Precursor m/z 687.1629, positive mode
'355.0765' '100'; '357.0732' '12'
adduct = [2M+Na]+
neutral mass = 332.0864
formula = C13H20N2O4S2
rdbe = 5
instrument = Bruker timsTOF Pro 2
collision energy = 20 eV
ccs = 243.3
